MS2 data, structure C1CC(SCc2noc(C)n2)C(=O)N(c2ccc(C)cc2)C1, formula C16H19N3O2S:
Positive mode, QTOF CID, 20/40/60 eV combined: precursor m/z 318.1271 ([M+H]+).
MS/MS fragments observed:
Peak m/z	Intensity
85.011	13
91.054	19
99.056	24
107.073	10
108.081	10
118.066	14
120.081	30
143.074	16
144.081	14
146.097	9
158.097	40
160.113	36
188.108	47
189.115	37
192.085	100
220.080	63
232.088	8
259.090	13
318.128	69
Collision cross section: 172.7
